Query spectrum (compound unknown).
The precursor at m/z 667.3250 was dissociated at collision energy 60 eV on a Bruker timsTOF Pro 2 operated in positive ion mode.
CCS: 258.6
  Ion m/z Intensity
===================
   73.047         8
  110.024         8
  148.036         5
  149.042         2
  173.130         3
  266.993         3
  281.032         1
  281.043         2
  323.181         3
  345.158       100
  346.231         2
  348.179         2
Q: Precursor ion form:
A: [2M+Na]+
Q: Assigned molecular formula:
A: C20H22N2O2
Q: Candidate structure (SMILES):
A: CC1(c2ccccc2)CCCN(C(=O)c2ccc(C(N)=O)cc2)C1
